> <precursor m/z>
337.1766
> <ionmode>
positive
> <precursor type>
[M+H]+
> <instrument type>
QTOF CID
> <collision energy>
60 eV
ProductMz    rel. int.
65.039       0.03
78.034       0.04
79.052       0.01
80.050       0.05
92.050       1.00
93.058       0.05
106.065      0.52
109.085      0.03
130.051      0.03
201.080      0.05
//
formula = C18H20N6O
smiles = CC(c1ccccn1)N(C)C(=O)Nc1ccn(Cc2ccccn2)n1
